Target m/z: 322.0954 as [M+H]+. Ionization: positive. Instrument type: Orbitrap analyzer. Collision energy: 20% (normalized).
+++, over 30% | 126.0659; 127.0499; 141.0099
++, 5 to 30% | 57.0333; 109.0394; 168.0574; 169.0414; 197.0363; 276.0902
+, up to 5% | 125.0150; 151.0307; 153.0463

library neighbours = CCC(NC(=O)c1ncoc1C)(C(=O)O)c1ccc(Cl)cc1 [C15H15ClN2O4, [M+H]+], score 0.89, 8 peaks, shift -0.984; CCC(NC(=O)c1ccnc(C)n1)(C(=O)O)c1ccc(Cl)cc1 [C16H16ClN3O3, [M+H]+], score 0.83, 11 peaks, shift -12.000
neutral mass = 321.0880
candidate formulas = C15H16ClN3O3 (+0.3 ppm), C8H22Cl2N5O2P (-2.2 ppm), C9H17F2NO9 (+3.1 ppm), C9H20FNO8S (-3.9 ppm), C13H21ClNO4P (-4.8 ppm); 31 CHNOPSFCl formulas within 5 ppm
formula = C15H16ClN3O3
fragments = 169.0414 C9H10ClO+; 141.0099 C7H6ClO+; 126.0659 C5H8N3O+; 109.0394 C5H5N2O+; 57.0333 C3H5O+
smiles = CCC(NC(=O)c1cc(C)[nH]n1)(C(=O)O)c1ccc(Cl)cc1
